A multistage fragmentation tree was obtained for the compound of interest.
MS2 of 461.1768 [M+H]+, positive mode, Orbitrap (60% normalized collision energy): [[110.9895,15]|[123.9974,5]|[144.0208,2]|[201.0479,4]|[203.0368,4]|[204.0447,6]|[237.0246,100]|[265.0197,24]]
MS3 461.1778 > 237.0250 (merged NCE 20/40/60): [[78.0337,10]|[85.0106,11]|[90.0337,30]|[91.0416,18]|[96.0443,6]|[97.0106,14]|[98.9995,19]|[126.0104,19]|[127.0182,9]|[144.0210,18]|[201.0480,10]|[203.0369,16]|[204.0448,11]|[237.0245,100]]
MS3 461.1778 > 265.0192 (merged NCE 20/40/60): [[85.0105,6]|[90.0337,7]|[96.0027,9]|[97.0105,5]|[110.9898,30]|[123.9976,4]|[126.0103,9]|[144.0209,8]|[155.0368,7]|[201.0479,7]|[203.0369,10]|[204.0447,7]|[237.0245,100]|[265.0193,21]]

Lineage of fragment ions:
C23H30ClN4O2S+ -(C12H20N2O2)-> C11H10ClN2S+
C23H30ClN4O2S+ -(C11H20N2O)-> C12H10ClN2OS+
1. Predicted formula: C23H29ClN4O2S
2. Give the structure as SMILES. Cc1ncc(Cl)cc1NCc1ccc(C(=O)NC(CC2CCCC2)C(=O)NC2CC2)s1
